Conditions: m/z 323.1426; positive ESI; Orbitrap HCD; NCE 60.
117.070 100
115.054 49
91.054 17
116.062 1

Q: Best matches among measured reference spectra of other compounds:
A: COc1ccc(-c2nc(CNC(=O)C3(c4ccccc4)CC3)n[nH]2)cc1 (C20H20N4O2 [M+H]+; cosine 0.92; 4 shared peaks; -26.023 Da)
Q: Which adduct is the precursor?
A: [M+H]+
Q: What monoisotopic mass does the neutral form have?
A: 322.1351
Q: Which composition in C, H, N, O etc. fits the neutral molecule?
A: C16H22N2O3S
Q: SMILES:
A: CCS(=O)(=O)N1CCN(C(=O)C2(c3ccccc3)CC2)CC1
